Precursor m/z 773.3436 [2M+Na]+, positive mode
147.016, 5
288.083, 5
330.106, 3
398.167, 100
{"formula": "C17H24F3N3O3", "smiles": "O=C(CCc1nc(C2CCCC2)no1)N1CCC(C(O)C(F)(F)F)CC1", "instrument": "Bruker timsTOF Pro 2", "collision_energy": "60 eV", "ccs": "267.3"}
